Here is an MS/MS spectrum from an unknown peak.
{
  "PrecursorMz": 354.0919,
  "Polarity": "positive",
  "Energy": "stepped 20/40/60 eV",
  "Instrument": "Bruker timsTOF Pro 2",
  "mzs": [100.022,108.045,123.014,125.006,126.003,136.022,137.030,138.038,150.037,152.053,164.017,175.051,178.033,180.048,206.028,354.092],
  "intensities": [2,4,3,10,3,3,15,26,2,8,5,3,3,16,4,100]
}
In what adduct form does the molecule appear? [M+H]+. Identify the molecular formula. C18H15N3O3S. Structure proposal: Cc1nc2cc(NC(=O)c3sc(-c4ccc(C)o4)nc3C)ccc2o1.
